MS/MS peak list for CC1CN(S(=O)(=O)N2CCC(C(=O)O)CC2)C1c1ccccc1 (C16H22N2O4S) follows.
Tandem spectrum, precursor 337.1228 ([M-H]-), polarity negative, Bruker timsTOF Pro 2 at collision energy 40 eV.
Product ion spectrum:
Abundant (30-100%): [148.0436 [C5H10NO2S-]]
Less abundant (5-30%): [63.9631 [O2S-]; 64.9710 [HO2S-]; 93.9973 [CH4NO2S-]; 110.0613 [C6H8NO-]; 126.0556 [C6H8NO2-]; 175.0547 [C6H11N2O2S-]; 210.0604 [C10H12NO2S-]]
Collision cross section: 178.1
